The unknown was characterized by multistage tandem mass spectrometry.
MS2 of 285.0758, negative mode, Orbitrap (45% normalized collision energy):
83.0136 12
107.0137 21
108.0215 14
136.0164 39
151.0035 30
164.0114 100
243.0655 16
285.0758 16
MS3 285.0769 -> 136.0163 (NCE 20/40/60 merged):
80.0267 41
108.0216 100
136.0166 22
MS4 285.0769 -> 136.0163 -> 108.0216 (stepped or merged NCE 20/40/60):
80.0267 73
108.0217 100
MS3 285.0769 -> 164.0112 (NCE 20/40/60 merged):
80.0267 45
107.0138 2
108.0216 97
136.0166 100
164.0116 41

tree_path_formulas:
C16H13O5- -(C9H9O2)-> C7H4O3- -(CO)-> C6H4O2-
C16H13O5- -(C8H9O)-> C8H4O4-
Adduct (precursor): [M-H]-
What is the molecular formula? C16H14O5
Identify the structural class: Phenylpropanoids and polyketides > Flavonoids > O-methylated flavonoids
Which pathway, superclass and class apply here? Shikimates and Phenylpropanoids > Flavonoids
Which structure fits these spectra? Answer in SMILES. c1cc(C2CC(=O)c3c(O)cc(O)cc3O2)ccc1OC
Name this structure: Isosakuranetin
Reported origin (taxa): Chromolaena odorata, Artemisia campestris, Populus tremuloides and others
